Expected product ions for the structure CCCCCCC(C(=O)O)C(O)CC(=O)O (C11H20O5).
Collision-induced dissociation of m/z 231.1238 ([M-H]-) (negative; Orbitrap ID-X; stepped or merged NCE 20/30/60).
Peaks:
231.1232 173 C11H19O5-
169.1234 999 C10H17O2-
143.1078 146 C8H15O2-
127.1127 140 C8H15O-
87.0086 107 C3H3O3-
43.0186 141 C2H3O-
41.0030 70 C2HO-
